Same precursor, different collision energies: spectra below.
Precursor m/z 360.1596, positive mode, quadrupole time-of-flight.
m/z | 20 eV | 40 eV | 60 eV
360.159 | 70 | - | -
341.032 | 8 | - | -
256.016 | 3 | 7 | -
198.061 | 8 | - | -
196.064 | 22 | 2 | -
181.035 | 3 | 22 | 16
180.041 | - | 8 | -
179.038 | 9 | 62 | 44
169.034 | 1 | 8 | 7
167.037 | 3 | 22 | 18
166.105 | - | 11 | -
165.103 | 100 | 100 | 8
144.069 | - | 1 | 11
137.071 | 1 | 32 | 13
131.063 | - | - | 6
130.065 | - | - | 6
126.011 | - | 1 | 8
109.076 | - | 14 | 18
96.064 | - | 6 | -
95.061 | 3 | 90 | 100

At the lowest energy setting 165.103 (C9H13N2O+) is the base peak; at the highest, 95.061 (C5H7N2+) is.
{"adduct": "[M+H]+", "fragments": "196.064 C9H11ClN3+, 179.038 C9H8ClN2+, 167.037 C8H8ClN2+, 165.103 C9H13N2O+, 144.069 C9H8N2+, 137.071 C7H9N2O+, 109.076 C6H9N2+, 95.061 C5H7N2+", "formula": "C18H22ClN5O", "smiles": "Cn1cc(C2OCCCC2NCc2nc3cc(Cl)ccc3n2C)cn1"}
